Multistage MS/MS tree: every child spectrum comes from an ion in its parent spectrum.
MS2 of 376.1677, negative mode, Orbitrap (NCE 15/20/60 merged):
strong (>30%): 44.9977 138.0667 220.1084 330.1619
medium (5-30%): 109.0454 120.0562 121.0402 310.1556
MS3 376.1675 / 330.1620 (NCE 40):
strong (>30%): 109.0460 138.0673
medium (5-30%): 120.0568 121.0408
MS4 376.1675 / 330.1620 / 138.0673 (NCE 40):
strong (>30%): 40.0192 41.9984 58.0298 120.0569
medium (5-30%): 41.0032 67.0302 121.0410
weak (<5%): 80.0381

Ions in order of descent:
C19H23FN3O4-, minus CH2O2 gives C18H21FN3O2-, minus C12H13FO gives C6H8N3O-
Precursor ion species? [M+HCOO]-
Neutral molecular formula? C18H22FN3O2
Suggested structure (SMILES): c1(F)ccccc1CC1(O)CCN(C(=O)CCc2cnc[nH]2)CC1
